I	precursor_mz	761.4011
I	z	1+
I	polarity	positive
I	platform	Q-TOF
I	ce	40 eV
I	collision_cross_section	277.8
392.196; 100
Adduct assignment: [2M+Na]+. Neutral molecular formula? C21H27N3O3.
